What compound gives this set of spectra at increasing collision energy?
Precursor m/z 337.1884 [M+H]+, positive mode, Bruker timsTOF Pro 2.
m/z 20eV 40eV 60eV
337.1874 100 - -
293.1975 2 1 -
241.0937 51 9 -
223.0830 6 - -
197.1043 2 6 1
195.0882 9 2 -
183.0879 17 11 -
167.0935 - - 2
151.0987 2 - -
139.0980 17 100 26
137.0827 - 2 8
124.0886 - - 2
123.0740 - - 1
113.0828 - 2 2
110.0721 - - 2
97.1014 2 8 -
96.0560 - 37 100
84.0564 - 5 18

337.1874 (C16H25N4O4+) is most intense at low collision energy but is overtaken by 96.0560 (C4H6N3+) at high collision energy.
Determine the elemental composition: C16H24N4O4. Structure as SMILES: Cc1nnc2n1CC(C(=O)O)N(C(=O)COC1CCCCC1C)C2.
